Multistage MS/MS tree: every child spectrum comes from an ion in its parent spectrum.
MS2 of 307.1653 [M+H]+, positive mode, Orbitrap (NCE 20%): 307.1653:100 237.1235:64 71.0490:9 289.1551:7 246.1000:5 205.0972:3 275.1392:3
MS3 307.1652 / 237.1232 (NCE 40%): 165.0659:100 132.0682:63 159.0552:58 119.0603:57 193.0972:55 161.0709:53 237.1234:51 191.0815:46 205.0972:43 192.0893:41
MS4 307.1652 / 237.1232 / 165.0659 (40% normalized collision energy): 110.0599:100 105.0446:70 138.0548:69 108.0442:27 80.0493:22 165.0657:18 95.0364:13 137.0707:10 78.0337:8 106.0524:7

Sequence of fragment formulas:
C16H23N2O4+, minus C4H6O gives C12H17N2O3+, minus C4H8O gives C8H9N2O2+
Determine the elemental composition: C16H22N2O4
Can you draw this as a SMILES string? CCCC(=O)Nc1cc(C(=O)OC)ccc1N1CCOCC1
